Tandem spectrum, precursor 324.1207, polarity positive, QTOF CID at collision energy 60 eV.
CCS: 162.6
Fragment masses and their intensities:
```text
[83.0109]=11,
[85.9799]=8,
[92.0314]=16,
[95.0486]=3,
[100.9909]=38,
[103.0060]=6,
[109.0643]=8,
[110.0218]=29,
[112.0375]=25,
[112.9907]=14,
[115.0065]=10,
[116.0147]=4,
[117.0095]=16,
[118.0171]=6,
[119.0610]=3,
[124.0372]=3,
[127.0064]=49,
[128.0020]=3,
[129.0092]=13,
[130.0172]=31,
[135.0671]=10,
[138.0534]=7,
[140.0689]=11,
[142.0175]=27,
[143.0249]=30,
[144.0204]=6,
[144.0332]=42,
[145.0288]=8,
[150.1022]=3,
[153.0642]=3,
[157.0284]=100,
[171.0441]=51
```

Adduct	[M+H]+
Formula	C12H17ClF3N5
Name	5-chloro-6-[6-methyl-4-(2,2,2-trifluoroethyl)-1,4-diazepan-1-yl]pyrimidin-4-amine
Smiles	CC1CN(CC(F)(F)F)CCN(c2ncnc(N)c2Cl)C1
